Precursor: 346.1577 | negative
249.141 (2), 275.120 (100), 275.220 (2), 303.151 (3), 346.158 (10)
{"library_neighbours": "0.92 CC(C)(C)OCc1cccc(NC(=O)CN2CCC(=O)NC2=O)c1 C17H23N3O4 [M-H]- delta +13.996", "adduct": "[M-H]-", "candidate_formulas": "C20H26ClNO2 (-0.7 ppm), C11H28ClFN5O2P (-1.0 ppm), C18H22FN3O3 (+1.3 ppm), C14H28ClF2NO4 (-7.2 ppm), C16H21F4N3O (+8.4 ppm); 51 CHNOPSFCl formulas within 10 ppm", "formula": "C18H22FN3O3", "smiles": "O=C1CCN(CC(=O)NC(c2ccc(F)cc2)C2CCCC2)C(=O)N1", "instrument": "Bruker timsTOF Pro 2", "collision_energy": "20 eV", "ccs": "183.8"}
